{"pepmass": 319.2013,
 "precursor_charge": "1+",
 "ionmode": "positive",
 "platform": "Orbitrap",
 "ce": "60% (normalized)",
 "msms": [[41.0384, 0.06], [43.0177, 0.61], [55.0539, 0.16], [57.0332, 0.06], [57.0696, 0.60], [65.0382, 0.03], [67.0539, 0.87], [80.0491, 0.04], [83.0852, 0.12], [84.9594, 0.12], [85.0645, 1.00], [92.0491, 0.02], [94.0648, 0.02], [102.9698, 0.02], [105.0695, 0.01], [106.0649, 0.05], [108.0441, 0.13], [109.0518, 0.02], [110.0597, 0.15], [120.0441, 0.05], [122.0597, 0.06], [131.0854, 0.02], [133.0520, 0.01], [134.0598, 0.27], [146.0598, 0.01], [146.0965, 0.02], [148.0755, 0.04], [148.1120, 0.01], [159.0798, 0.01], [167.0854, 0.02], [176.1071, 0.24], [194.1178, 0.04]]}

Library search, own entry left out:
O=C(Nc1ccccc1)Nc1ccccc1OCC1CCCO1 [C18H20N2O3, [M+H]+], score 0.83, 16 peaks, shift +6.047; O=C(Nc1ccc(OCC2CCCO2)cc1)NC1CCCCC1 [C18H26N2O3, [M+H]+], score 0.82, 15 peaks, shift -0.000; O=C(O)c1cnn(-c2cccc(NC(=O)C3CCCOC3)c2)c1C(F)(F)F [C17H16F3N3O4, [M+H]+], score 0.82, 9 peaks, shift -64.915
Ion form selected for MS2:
[M+H]+
Possible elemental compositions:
C18H26N2O3 (-1.0 ppm), C13H26F4N2O2 (+3.1 ppm), C11H26N8OS (-3.2 ppm), C11H23FN8O2 (+3.8 ppm), C15H27FN2O4 (-4.6 ppm); 10 CHNOPSFCl formulas within 5 ppm
Composition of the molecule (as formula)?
C18H26N2O3
Determine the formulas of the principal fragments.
176.1071 C11H14NO+; 134.0598 C8H8NO+; 110.0597 C6H8NO+; 85.0645 C5H9O+; 67.0539 C5H7+; 57.0696 C4H9+; 55.0539 C4H7+; 43.0177 C2H3O+
What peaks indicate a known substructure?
57.0696 = butyl cation
Annotated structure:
O=C(Nc1ccccc1OCC1CCCO1)NC1CCCCC1
